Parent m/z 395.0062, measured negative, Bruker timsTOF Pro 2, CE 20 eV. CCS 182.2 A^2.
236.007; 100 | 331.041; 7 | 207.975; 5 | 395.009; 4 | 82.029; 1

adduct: [M-H]-
neutral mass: 396.0143
formula: C16H17BrN2O3S
precursor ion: C16H16BrN2O3S-
fragments: 236.007 C11H11BrN-; 207.975 C9H7BrN-
groups: aniline nitrogen, sulfonamide, benzene ring, aryl bromide
smiles: Cc1cc(CS(=O)(=O)N2CC3(CCC3)c3cc(Br)ccc32)no1
